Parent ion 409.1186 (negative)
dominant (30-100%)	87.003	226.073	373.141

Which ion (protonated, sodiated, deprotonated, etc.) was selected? [M+Cl]-
Possible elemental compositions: C20H18N6O2 (+0.2 ppm), C13H24F2N2O8 (-2.3 ppm), C15H18F4N6O (+3.7 ppm); 52 CHNOPSFCl formulas within 5 ppm
Top-ranked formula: C20H18N6O2
Losses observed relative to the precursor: ClH (hydrogen chloride) to 373.141
SMILES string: NC(=O)CC(Nc1nc2c(cnn2-c2ccccc2)c(=O)[nH]1)c1ccccc1
Instrument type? Orbitrap ID-X
Which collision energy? 20% (normalized)
